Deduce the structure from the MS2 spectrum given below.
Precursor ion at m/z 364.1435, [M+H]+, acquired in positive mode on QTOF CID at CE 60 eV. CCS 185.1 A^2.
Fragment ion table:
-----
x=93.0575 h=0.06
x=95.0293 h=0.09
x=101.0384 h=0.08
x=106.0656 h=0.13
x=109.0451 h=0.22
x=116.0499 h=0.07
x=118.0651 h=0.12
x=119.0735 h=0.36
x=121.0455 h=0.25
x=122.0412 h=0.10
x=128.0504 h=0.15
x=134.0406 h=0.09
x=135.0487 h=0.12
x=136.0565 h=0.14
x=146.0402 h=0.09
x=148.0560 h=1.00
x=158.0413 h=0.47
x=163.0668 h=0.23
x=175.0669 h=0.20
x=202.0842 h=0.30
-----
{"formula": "C19H17F4N3", "name": "N-{[3-(4-fluorophenyl)-1H-pyrazol-4-yl]methyl}-4-(3,3,3-trifluoropropyl)aniline", "smiles": "c1(CNc2ccc(CCC(F)(F)F)cc2)c[nH]nc1-c1ccc(F)cc1"}
